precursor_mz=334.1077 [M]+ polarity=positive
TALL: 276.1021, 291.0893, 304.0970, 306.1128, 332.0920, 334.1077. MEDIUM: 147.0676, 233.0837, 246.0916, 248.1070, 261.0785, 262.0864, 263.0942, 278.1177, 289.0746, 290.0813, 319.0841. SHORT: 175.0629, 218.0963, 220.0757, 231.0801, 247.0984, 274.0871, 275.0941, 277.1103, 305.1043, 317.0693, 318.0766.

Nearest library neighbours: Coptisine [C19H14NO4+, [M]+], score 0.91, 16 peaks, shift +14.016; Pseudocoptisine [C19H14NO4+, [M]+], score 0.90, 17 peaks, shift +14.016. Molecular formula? C20H16NO4+. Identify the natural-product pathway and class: Alkaloids > Tyrosine alkaloids > Protoberberine alkaloids. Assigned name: Corysamine. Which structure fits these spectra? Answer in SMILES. c12ccc3c(C)c4[n+](cc3c1OCO2)CCc1cc2c(cc1-4)OCO2. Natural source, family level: Papaveraceae. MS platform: Orbitrap ID-X. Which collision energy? NCE 60%.
